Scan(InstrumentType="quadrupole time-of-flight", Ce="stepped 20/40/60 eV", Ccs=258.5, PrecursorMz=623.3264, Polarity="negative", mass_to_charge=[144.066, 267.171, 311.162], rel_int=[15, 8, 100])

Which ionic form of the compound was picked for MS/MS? [2M-H]-. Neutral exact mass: 312.1685. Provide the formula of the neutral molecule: C15H24N2O5. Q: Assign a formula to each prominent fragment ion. 311.162 C15H23N2O5-; 267.171 C14H23N2O3-; 144.066 C6H10NO3-. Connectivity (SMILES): O=C(O)CC1COCCN1C(=O)CN1CCCCCCC1=O. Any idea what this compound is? 2-{4-[2-(2-oxoazocan-1-yl)acetyl]morpholin-3-yl}acetic acid.
